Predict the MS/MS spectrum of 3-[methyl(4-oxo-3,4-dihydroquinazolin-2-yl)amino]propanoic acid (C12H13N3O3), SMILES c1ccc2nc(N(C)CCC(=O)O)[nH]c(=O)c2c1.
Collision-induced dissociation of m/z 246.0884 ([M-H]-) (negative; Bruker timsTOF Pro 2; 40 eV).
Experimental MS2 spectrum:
<mz_values>117.046 172.051 174.067</mz_values>
<intensity_values>14 11 100</intensity_values>
<annotation>"C7H5N2-" "C9H6N3O-" "C9H8N3O-"</annotation>
